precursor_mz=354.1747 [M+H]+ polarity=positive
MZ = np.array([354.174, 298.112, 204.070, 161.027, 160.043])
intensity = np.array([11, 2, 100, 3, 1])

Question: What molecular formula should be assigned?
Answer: C18H27NO4S
Question: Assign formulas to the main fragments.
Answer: 204.070 C8H14NO3S+
Question: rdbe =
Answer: 6
Question: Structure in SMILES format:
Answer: O(CCNC(=O)C1CCS(=O)(=O)CC1)c1cccc(C(C)(C)C)c1
Question: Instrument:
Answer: Bruker timsTOF Pro 2
Question: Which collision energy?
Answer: 20 eV
Question: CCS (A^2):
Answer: 192.2
